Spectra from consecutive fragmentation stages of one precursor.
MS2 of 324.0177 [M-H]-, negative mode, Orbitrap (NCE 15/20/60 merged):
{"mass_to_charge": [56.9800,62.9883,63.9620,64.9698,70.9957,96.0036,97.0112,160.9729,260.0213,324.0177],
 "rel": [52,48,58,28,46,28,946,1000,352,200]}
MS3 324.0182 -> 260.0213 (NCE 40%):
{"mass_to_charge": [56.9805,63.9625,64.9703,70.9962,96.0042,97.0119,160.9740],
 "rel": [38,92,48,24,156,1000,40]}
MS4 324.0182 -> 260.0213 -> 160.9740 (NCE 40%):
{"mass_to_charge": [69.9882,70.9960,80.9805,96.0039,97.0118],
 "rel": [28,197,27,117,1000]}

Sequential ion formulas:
C11H12F2NO4S2- -(CHFO2)-> C10H11FNO2S2- -(C5H6FN)-> C5H5O2S2-
Formula: C11H13F2NO4S2
Smiles: Cc1ccsc1S(=O)(=O)N1CCC(C(=O)O)C(F)(F)C1
